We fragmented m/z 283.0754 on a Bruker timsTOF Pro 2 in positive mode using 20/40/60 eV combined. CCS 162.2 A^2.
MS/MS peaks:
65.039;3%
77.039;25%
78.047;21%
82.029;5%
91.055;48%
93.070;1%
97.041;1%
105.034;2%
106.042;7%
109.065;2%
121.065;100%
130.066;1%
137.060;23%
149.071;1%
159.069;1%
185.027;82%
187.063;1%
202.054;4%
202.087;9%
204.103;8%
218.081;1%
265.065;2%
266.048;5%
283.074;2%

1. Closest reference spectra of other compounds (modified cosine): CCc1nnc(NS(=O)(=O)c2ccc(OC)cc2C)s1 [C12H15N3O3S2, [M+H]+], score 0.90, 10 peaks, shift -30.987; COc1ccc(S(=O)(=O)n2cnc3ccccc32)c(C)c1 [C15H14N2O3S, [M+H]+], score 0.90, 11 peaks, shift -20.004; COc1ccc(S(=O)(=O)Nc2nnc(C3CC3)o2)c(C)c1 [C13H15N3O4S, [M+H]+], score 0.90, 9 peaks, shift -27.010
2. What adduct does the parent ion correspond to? [M+H]+
3. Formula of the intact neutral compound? C12H14N2O4S
4. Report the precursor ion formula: C12H15N2O4S+
5. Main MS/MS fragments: 266.048 C12H12NO4S+; 185.027 C8H9O3S+; 121.065 C8H9O+; 106.042 C7H6O+; 91.055 C7H7+; 82.029 C4H4NO+; 78.047 C6H6+; 77.039 C6H5+
6. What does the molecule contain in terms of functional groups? methoxy; sulfonamide; benzene ring
7. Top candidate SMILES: COc1ccc(S(=O)(=O)NCc2cocn2)c(C)c1
